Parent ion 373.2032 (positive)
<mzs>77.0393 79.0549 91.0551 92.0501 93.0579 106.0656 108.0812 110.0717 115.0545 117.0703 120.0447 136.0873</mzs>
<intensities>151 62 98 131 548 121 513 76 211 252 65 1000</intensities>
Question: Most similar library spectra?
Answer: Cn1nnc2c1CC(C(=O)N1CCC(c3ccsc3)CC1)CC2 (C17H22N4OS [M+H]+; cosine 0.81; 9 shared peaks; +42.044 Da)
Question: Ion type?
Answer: [M+H]+
Question: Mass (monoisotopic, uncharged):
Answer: 372.1950
Question: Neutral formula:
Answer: C23H24N4O
Question: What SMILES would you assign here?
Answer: Cn1nnc2c1CC(C(=O)N(c1ccccc1)C1Cc3ccccc3C1)CC2
Question: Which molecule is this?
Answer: N-(2,3-dihydro-1H-inden-2-yl)-1-methyl-N-phenyl-4,5,6,7-tetrahydro-1H-1,2,3-benzotriazole-6-carboxamide
Question: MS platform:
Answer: Bruker timsTOF Pro 2
Question: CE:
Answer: 60 eV
Question: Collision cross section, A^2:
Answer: 194.5
